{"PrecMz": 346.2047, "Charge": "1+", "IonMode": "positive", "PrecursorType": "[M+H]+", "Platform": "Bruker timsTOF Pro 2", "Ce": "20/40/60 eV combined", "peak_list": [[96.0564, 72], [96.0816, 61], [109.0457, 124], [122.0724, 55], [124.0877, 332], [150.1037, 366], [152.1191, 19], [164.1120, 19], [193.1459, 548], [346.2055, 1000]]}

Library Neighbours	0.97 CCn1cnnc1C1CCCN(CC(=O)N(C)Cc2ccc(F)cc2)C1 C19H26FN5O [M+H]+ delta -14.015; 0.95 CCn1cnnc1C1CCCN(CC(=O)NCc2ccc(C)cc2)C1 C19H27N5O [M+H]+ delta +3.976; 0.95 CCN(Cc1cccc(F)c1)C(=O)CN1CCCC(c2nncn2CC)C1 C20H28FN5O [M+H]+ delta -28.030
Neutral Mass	345.1965
Candidate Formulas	C17H31NO4S (+0.1 ppm), C16H29FN3O2P (-2.1 ppm), C17H29ClFN3O (-2.6 ppm), C18H24FN5O (+2.7 ppm); 26 CHNOPSFCl formulas within 10 ppm
Formula	C18H24FN5O
Fragments	109.0457 C7H6F+, 96.0816 C6H10N+
Diagnostic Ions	109.0457 = fluorobenzyl
Smiles	CCn1cnnc1C1CCCN(CC(=O)NCc2ccc(F)cc2)C1
